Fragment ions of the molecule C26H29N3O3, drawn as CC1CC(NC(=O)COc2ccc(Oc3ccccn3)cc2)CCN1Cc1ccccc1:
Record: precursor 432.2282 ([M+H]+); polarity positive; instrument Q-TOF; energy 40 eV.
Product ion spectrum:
strong (>30%): 91.054 188.144
medium (5-30%): 96.081 98.097 120.081 325.155 335.138 432.227
CCS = 198.2
